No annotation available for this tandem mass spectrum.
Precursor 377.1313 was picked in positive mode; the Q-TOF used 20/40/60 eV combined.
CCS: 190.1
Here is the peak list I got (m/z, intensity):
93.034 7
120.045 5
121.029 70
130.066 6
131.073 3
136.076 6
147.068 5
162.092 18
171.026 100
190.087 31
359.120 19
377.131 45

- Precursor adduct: [M+H]+
- What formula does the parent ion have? C19H19F2N2O4+
- Peak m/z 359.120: C19H17F2N2O3+
- Identify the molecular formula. C19H18F2N2O4
- Double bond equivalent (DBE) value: 11
- In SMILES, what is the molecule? COc1ccccc1N1CCC(NC(=O)c2ccc(OC(F)F)cc2)C1=O
- Name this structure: 4-(difluoromethoxy)-N-[1-(2-methoxyphenyl)-2-oxopyrrolidin-3-yl]benzamide
